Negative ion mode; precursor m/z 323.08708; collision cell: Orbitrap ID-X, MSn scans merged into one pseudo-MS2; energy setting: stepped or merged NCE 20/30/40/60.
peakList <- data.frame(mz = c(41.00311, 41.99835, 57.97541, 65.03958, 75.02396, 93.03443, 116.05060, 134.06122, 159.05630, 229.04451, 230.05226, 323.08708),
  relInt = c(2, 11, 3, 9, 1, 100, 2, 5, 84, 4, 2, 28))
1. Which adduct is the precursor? [M-H]-
2. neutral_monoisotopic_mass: 324.0932
3. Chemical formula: C18H16N2O2S
4. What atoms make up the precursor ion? C18H15N2O2S-
5. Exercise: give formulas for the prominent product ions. 229.04451 C12H9N2OS-; 134.06122 C8H8NO-; 93.03443 C6H5O-; 65.03958 C5H5-; 41.99835 CNO-
6. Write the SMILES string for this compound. c1ccccc1OCc1csc(NC(=O)c2ccc(C)cc2)n1
